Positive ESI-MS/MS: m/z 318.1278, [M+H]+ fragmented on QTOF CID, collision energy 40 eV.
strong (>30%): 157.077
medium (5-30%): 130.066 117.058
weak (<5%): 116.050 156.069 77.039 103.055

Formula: C16H19N3O2S. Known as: 1-(morpholin-4-yl)-2-{[(1-phenyl-1H-pyrazol-3-yl)methyl]sulfanyl}ethan-1-one. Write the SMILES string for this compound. C(SCc1ccn(-c2ccccc2)n1)C(=O)N1CCOCC1.
